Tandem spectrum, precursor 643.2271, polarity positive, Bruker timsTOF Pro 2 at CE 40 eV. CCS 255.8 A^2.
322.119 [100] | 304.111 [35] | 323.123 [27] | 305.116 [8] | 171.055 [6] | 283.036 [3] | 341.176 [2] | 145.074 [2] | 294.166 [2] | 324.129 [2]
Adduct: [2M+H]+
Formula: C18H15N3O3
Fragments: 322.119 C18H16N3O3+; 171.055 C10H7N2O+
Rdbe: 13
Groups: carboxylic acid; amide; benzene ring; pyrazole
Smiles: Cc1ccc(C(=O)O)cc1NC(=O)c1cnn(-c2ccccc2)c1
Name: 4-methyl-3-(1-phenyl-1H-pyrazole-4-amido)benzoic acid
